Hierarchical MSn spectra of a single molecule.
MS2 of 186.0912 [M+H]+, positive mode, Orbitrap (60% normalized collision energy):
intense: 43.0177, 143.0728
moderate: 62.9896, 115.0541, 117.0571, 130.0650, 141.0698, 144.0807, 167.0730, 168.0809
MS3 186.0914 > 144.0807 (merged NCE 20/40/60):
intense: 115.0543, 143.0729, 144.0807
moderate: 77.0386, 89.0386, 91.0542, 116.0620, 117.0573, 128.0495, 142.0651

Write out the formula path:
C12H12NO+ -(C2H2O)-> C10H10N+
Identify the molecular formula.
C12H11NO
Which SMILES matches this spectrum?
CC(=O)C=Cc1c[nH]c2ccccc12
